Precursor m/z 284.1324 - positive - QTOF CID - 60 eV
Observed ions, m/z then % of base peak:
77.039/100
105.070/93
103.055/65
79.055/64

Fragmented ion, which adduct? [M+H]+. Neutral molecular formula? C14H21NO3S. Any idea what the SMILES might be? CCN(CCc1ccccc1)C1CS(=O)(=O)CC1O.
